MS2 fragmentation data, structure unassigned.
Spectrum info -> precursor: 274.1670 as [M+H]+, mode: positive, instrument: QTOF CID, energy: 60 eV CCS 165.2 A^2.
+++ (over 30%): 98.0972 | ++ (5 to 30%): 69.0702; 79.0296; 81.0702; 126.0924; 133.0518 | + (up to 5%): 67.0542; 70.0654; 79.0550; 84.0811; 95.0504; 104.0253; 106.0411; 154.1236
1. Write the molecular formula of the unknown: C14H19N5O
2. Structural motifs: lactam; nitrile
3. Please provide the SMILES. N#Cc1nccnc1NCCCN1CCCCCC1=O
